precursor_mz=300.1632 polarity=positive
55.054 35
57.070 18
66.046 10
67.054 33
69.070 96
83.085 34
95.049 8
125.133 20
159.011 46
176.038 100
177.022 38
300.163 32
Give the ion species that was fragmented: [M+H]+. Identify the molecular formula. C15H25NO3S. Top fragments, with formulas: 176.038 C6H10NO3S+; 159.011 C6H7O3S+; 69.070 C5H9+. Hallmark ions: 57.070 = butyl cation. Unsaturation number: 4. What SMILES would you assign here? CCC(NC(=O)CC1C=CS(=O)(=O)C1)C1CCCCC1. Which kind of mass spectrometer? Orbitrap ID-X, MSn scans merged into one pseudo-MS2. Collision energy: stepped or merged NCE 20/30/40/60.
